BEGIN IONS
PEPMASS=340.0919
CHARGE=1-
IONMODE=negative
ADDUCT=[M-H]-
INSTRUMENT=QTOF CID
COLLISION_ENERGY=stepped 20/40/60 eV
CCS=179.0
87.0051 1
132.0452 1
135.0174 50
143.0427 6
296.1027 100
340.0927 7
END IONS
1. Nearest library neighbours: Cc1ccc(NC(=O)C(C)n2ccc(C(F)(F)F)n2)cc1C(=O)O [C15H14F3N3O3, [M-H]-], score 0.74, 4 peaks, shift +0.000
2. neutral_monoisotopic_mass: 341.0987
3. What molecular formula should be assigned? C15H14F3N3O3
4. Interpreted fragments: 296.1027 C14H13F3N3O-; 143.0427 C6H5F2N2-; 135.0174 C4H2F3N2-
5. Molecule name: 2-(3-{2-[3-(trifluoromethyl)-1H-pyrazol-1-yl]propanamido}phenyl)acetic acid
6. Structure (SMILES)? CC(C(=O)Nc1cccc(CC(=O)O)c1)n1ccc(C(F)(F)F)n1
